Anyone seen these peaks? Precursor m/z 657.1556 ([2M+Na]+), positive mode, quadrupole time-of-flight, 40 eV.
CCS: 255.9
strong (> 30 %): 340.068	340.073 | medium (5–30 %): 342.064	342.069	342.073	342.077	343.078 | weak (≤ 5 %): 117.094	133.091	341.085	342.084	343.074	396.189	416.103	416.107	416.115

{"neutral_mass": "317.0819", "formula": "C17H16ClNO3", "smiles": "COCc1ccc(C(=O)N2CCOc3c(Cl)cccc32)cc1"}
